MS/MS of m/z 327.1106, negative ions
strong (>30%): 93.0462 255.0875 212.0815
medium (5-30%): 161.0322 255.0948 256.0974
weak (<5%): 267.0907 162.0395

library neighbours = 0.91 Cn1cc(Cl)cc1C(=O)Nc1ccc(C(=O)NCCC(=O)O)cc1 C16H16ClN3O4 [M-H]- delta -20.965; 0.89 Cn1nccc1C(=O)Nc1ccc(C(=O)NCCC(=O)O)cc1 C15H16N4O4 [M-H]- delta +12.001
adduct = [M-H]-
formula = C16H16N4O4
precursor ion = C16H15N4O4-
fragments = 267.0907 C14H11N4O2-; 255.0875 C13H11N4O2-; 93.0462 C5H5N2-
smiles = Cc1nccc(C(=O)Nc2ccc(C(=O)NCCC(=O)O)cc2)n1
instrument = Bruker timsTOF Pro 2
collision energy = 40 eV
ccs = 192.7
